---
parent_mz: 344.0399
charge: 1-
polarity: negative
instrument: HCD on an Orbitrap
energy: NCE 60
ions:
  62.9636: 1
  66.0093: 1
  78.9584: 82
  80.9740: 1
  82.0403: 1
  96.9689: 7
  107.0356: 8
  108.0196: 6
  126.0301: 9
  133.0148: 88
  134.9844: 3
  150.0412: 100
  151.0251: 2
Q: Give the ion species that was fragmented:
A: [M-H]-
Q: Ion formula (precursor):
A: C10H11N5O7P-
Q: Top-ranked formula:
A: C10H12N5O7P
Q: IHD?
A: 8
Q: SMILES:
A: NC1=NC(=O)C2N=CN(C3OC4COP(=O)(O)OC4C3O)C2=N1
